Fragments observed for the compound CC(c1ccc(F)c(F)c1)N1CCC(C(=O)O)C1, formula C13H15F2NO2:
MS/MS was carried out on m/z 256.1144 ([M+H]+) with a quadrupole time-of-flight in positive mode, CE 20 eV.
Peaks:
98.0601; 19,
116.0710; 52,
141.0516; 100,
256.1144; 12
